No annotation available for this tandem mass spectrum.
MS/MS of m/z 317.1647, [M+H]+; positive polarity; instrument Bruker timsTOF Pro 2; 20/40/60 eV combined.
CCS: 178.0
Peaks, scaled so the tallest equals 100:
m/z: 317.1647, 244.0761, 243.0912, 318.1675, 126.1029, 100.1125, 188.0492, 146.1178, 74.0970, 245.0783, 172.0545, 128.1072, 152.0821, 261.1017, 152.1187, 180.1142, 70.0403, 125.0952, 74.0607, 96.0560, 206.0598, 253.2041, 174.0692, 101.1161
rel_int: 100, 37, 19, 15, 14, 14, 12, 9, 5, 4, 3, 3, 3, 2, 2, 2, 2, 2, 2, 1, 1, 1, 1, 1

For [M+H]+ the neutral molecule weighs 317.1647 - 1.0073 = 316.1574.
Against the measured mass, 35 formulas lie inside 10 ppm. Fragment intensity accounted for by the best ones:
C13H21F5N2O +0.1 ppm, 76%
C11H18F2N8O +0.8 ppm, 84%
C13H24N4O3S +1.6 ppm, 87%
C11H26FN2O5P +3.4 ppm, 85%
C13H24N4O3S (+1.6 ppm, RDBE 4) gives the best fit to the product ions.
Assign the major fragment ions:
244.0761 C9H14N3O3S+, loss of C4H11N
243.0912 C9H15N4O2S+, loss of C4H10O
188.0492 C6H10N3O2S+, loss of C7H15NO
126.1029 C6H12N3+, loss of C7H13NO3S
100.1125 C6H14N+, loss of C7H11N3O3S
Fragments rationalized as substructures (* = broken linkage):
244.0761 *C(=O)C(C)S(=O)(=O)c1nc(C(C)(C)C)n[nH]1
188.0492 *S(=O)(=O)c1nc(C(C)(C)C)n[nH]1
126.1029 *c1nc(C(C)(C)C)n[nH]1
Matched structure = 2-[(3-tert-butyl-1H-1,2,4-triazol-5-yl)sulfonyl]-N-(2-methylpropyl)propanamide, C13H24N4O3S, CC(C)CNC(=O)C(C)S(=O)(=O)c1nc(C(C)(C)C)n[nH]1
